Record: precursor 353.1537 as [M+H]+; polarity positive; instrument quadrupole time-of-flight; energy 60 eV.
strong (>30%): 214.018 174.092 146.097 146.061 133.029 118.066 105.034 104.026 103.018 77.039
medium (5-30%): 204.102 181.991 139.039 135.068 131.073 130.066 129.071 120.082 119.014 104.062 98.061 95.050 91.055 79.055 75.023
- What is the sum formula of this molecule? C17H24N2O4S
- Deduced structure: COc1ccc(C(=O)N2CCCC2)cc1S(=O)(=O)NC1CCCC1
- Name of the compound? N-cyclopentyl-2-methoxy-5-(pyrrolidine-1-carbonyl)benzene-1-sulfonamide
